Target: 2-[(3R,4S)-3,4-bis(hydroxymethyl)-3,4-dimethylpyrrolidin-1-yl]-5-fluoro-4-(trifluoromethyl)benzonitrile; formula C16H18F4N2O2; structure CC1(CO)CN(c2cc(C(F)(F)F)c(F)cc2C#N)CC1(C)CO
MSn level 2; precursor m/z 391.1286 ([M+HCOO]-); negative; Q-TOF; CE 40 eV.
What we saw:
178.029 10
203.024 81
217.040 57
265.096 12
269.070 10
270.079 18
285.103 100
315.113 13
Ion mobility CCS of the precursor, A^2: 183.9
